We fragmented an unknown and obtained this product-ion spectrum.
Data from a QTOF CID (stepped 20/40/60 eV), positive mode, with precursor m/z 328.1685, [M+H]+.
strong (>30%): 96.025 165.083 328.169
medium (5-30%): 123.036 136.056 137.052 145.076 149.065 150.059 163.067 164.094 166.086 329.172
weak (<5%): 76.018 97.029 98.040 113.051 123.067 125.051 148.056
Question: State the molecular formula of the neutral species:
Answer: C16H18FN7
Question: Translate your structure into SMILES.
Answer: CCc1cc(NC2CCN(c3ncccc3F)C2)n2ncnc2n1
